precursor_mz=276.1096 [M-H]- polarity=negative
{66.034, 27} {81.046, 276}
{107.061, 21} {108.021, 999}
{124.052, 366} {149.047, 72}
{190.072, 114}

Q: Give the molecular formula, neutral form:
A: C12H15N5O3
Q: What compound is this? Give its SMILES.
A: Cc1cc(C(=O)Nc2ccn(C(C)(C)C(=O)O)n2)n[nH]1
Q: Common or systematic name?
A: 2-methyl-2-[3-(5-methyl-1H-pyrazole-3-amido)-1H-pyrazol-1-yl]propanoic acid
Q: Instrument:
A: Bruker timsTOF Pro 2
Q: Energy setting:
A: 40 eV
Q: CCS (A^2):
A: 169.1
